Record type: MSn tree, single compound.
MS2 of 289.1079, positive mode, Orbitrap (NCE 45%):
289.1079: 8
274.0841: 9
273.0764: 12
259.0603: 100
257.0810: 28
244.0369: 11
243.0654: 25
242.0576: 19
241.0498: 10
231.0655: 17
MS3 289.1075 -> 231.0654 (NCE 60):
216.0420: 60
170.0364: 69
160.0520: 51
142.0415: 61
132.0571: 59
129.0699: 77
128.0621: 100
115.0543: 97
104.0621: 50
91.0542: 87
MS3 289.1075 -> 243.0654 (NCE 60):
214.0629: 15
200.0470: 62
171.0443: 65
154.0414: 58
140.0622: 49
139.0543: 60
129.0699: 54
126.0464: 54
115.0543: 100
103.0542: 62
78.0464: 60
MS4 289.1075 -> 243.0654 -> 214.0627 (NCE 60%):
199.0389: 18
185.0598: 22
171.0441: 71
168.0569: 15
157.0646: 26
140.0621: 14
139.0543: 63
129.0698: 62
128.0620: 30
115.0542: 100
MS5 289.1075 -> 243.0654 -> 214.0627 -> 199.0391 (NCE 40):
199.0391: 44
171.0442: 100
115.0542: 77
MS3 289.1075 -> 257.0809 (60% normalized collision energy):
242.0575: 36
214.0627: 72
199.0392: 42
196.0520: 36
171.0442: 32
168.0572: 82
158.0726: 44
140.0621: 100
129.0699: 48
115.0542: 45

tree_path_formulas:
C16H17O5+ -(C3H6O)-> C13H11O4+
C16H17O5+ -(C2H6O)-> C14H11O4+ -(CHO)-> C13H10O3+ -(CH3)-> C12H7O3+
C16H17O5+ -(CH4O)-> C15H13O4+
Q: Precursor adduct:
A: [M+H]+
Q: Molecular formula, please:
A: C16H16O5
Q: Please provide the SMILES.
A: COc1c2c(c(OC)c3oc(=O)ccc13)OC(C)(C)C=C2
Q: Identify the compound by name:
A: Racemosin
Q: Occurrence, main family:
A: Rutaceae
